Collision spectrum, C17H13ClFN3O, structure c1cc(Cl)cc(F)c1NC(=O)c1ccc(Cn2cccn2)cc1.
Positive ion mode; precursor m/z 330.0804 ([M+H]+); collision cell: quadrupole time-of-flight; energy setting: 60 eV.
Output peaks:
high: m/z 89.0386 [C7H5+] / 90.0465
mid: m/z 118.0417
low: m/z 198.0718 [C13H9FN+]
Collision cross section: 185.8
